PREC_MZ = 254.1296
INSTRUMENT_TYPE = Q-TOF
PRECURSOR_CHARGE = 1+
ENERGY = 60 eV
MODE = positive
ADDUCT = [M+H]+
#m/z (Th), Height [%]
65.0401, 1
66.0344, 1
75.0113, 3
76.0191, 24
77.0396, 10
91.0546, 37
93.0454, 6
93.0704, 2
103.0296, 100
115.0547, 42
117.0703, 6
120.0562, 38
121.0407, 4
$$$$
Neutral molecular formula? C15H15N3O
What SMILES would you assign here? CC(CO)(Nc1ccc(C#N)cn1)c1ccccc1
